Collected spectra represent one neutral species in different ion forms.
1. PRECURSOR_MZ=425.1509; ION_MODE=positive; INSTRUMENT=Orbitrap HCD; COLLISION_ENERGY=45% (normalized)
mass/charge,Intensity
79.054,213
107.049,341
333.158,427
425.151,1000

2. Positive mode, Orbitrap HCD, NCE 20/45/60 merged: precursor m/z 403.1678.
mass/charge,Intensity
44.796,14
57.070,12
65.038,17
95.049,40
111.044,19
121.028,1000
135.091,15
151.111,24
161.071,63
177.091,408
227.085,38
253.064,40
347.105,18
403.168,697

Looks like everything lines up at 402.1617 from 425.1509 as [M+Na]+; 402.1605 from 403.1678 as [M+H]+ neutral.
- Formula: C21H26N2O4S
- Determine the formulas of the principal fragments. from the [M+H]+ precursor, 253.064 C11H13N2O3S+; 177.091 C11H13O2+; 161.071 C9H9N2O+; 121.028 C7H5O2+; 95.049 C6H7O+
- Proposed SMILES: CCCCOc1ccc(C(=O)Nc2cc(N3CCCS3(=O)=O)ccc2C)cc1
